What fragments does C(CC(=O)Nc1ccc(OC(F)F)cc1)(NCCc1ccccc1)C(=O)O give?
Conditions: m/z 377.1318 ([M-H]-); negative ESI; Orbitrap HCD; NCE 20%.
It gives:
abundant:
158.0416, 256.0419, 377.1310 [C19H19F2N2O4-]
less abundant:
176.0710 [C10H10NO2-], 212.0520, 218.0815 [C12H12NO3-], 317.1100, 359.1205 [C19H17F2N2O3-]
